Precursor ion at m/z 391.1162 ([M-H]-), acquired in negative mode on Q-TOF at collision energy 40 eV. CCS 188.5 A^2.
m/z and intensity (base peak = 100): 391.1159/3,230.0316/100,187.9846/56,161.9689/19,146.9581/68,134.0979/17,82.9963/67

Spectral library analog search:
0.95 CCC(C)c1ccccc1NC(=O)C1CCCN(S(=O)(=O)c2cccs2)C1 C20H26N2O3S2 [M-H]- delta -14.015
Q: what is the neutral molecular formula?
C19H24N2O3S2
Enter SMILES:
N1(S(=O)(=O)c2cccs2)CCCC(C(=O)Nc2ccccc2C(C)C)C1
